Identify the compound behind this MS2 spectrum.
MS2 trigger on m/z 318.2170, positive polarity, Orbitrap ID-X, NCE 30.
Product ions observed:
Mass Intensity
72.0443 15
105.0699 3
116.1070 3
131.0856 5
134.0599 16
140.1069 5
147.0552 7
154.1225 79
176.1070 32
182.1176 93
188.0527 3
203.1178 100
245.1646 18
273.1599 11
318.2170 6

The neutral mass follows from [M+H]+ as 318.2170 - 1.0073 = 317.2097 Da.
The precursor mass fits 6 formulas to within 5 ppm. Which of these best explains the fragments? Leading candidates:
C8H25F2N9O2 -0.6 ppm, 58%
C18H27N3O2 -1.9 ppm, 99%
C11H24FN9O +3.0 ppm, 57%
For C18H27N3O2, m/z 154.1225 corresponds to C9H16NO+; C8H25F2N9O2 offers no such fragment.
Fragment-based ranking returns C18H27N3O2; error = -1.9 ppm, RDBE = 7.
The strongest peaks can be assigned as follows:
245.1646 C15H21N2O+, loss of C3H7NO
203.1178 C12H15N2O+, loss of C6H13NO
182.1176 C10H16NO2+, loss of C8H12N2
176.1070 C11H14NO+, loss of C7H14N2O
154.1225 C9H16NO+, loss of C9H12N2O
Cleaved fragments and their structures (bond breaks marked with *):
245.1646 *C1CCC(C(=O)Nc2cncc(C(C)C)c2)CC1
182.1176 *C(=O)C1CCC(C(=O)N(C)C)CC1
154.1225 *C1CCC(C(=O)N(C)C)CC1
Spectrum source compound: C1CC(C(=O)Nc2cncc(C(C)C)c2)CCC1C(=O)N(C)C, C18H27N3O2.
